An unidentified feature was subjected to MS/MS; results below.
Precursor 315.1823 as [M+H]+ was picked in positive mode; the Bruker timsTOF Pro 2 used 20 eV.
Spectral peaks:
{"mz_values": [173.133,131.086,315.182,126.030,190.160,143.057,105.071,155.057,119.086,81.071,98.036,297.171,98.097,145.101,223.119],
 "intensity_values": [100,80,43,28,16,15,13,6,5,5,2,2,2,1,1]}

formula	C17H22N4O2
smiles	C1(CC)C(c2ccc(C)cc2)CCN1C(=O)Cn1cn[nH]c1=O
